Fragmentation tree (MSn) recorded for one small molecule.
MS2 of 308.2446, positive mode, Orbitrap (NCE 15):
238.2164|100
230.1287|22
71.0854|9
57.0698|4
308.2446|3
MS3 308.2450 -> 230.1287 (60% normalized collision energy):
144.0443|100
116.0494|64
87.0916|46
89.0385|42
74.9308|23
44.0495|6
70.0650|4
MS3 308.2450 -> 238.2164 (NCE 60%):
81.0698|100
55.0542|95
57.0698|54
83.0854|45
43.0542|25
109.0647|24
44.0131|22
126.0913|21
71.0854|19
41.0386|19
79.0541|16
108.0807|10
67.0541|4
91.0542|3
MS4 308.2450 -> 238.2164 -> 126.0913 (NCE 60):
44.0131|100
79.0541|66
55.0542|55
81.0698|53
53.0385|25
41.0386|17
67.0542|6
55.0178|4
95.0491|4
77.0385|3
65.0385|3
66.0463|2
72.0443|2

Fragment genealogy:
C16H30N5O+ -(CH2N4)-> C15H28NO+ -(C8H16)-> C7H12NO+
ADDUCT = [M+H]+
FORMULA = C16H29N5O
SMILES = CC(C)CCCC(C)NC(=O)C1(n2cnnn2)CCCCC1
